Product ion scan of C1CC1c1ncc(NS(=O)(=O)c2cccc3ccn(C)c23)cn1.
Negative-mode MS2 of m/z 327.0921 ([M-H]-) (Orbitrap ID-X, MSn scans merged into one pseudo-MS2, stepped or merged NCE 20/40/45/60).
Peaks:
106.0534 24
107.0615 83
130.0537 177
131.0376 128
132.0567 61
133.0641 78
134.0724 314
156.0567 31
246.0911 44
247.0989 642
263.1301 370
327.0920 999
